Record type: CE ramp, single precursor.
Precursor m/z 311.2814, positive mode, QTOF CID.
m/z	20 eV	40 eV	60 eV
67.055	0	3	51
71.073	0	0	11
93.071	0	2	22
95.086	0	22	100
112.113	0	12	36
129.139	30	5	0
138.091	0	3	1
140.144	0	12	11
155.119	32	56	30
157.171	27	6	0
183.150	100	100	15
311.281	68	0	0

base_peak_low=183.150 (C10H19N2O+); base_peak_high=95.086 (C7H11+)
ADDUCT: [M+H]+
FRAGMENTS: 183.150 C10H19N2O+; 157.171 C9H21N2+; 155.119 C8H15N2O+; 140.144 C9H18N+; 129.139 C7H17N2+; 112.113 C7H14N+; 95.086 C7H11+; 93.071 C7H9+
FORMULA: C17H34N4O
SMILES: CN(C)CC1(CNC(=O)NC2CCC(N(C)C)C2)CCCC1
